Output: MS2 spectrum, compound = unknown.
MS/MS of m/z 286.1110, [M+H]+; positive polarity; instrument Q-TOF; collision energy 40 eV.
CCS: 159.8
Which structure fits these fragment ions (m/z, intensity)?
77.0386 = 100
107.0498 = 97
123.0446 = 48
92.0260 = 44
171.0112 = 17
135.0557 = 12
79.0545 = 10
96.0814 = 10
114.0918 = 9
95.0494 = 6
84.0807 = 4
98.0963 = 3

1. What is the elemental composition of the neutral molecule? C13H19NO4S
2. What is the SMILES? COc1ccc(S(=O)(=O)N2CC(C)C(CO)C2)cc1
